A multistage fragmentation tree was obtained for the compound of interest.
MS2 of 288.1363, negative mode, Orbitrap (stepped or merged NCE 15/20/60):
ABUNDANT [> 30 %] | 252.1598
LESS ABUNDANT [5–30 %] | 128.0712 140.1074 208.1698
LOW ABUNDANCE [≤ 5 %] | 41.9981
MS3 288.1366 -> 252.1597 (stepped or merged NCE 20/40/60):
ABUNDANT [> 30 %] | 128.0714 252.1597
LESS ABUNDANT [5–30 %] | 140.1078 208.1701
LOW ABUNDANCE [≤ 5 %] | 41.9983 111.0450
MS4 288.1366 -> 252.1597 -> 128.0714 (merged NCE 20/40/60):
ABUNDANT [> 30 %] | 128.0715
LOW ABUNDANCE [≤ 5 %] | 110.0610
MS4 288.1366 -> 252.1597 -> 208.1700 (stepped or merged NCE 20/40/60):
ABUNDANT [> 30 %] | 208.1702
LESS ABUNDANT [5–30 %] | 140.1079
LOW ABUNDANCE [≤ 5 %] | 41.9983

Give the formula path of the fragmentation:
C14H23ClNO3- -(ClH)-> C14H22NO3- -(C8H12O)-> C6H10NO2-
C14H23ClNO3- -(ClH)-> C14H22NO3- -(CO2)-> C13H22NO-
Which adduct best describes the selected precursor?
[M+Cl]-
What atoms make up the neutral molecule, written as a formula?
C14H23NO3
Q: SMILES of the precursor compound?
O=C(O)C1CCC(NC(=O)C2CCCCCC2)C1
